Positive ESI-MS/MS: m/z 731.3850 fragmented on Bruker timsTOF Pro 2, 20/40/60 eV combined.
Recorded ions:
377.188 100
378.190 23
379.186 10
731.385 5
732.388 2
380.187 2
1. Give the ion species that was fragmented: [2M+Na]+
2. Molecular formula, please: C18H30N2O3S
